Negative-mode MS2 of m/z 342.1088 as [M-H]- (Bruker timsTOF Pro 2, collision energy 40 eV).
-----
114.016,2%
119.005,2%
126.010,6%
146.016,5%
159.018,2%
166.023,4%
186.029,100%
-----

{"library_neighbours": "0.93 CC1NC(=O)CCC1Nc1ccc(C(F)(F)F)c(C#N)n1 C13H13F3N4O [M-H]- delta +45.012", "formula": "C15H16F3N3O3", "rdbe": "8", "smiles": "N#Cc1nc(NCC(C(=O)O)C2CCOCC2)ccc1C(F)(F)F", "name": "3-{[6-cyano-5-(trifluoromethyl)pyridin-2-yl]amino}-2-(oxan-4-yl)propanoic acid"}
